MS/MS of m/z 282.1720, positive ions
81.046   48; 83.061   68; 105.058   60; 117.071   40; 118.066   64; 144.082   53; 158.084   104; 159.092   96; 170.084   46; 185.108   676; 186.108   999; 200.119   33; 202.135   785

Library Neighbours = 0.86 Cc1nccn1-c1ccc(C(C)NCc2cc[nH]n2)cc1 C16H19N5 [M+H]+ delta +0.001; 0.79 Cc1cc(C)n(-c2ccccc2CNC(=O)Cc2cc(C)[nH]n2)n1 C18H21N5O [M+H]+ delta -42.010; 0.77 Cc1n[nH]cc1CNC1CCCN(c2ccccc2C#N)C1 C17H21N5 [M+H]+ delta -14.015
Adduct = [M+H]+
Neutral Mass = 281.1640
Formula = C16H19N5
Rdbe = 10
Smiles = Cc1nccn1-c1ccc(C(C)NCc2ncc[nH]2)cc1
Name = [(1H-imidazol-2-yl)methyl]({1-[4-(2-methyl-1H-imidazol-1-yl)phenyl]ethyl})amine
Instrument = Bruker timsTOF Pro 2
Collision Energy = 40 eV
Ccs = 170.0
